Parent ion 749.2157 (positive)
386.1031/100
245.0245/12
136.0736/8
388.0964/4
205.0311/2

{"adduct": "[2M+Na]+", "neutral_mass": "363.1140", "formula": "C18H21NO5S", "fragments": "136.0736 C6H11NNaO+", "smiles": "COc1ccc2sc(C(=O)N(CC(=O)O)C3CCOCC3)c(C)c2c1", "instrument": "Bruker timsTOF Pro 2", "collision_energy": "stepped 20/40/60 eV", "ccs": "270.1"}
